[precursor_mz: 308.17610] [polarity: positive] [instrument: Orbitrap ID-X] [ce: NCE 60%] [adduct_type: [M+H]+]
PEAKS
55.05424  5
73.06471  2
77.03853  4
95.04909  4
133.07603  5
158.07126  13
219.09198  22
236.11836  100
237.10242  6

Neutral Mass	307.1685
Formula	C19H21N3O
Precursor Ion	C19H22N3O+
Fragments	236.11836 C15H14N3+; 219.09198 C15H11N2+; 158.07126 C9H8N3+; 77.03853 C6H5+; 55.05424 C4H7+
Smiles	n1c(NC(C)(C)CO)nc2ccc(C)cc2c1-c1ccccc1
